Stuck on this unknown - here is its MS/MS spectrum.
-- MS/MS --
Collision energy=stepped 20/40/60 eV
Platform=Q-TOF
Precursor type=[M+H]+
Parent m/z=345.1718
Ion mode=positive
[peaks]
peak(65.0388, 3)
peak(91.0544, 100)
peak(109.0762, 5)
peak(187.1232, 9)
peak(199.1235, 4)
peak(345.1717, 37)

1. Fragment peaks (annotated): 199.1235 C13H15N2+; 187.1232 C12H15N2+; 109.0762 C6H9N2+; 91.0544 C7H7+
2. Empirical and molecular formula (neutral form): C21H20N4O
3. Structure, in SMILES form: O=C(NCc1c(C)nn(Cc2ccccc2)c1C)c1cccc(C#N)c1
